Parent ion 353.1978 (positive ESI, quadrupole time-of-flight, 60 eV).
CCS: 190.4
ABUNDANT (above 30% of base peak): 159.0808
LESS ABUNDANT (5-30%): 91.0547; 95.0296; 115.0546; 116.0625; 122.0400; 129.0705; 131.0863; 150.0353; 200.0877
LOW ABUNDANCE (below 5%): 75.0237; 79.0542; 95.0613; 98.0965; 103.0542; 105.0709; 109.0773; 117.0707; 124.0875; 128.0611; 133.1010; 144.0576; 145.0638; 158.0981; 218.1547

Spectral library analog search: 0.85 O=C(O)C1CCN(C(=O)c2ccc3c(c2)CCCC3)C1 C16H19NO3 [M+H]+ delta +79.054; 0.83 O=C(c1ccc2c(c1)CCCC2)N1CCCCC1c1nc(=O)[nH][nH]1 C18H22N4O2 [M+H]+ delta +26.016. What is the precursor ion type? [M+H]+. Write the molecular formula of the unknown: C20H24N4O2. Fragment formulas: 159.0808 C11H11O+; 131.0863 C10H11+; 129.0705 C10H9+; 116.0625 C9H8+; 115.0546 C9H7+. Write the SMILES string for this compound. C(=O)(Cc1coc2c(C)c(C)ccc12)N1CCNCC1c1cnn(C)c1.
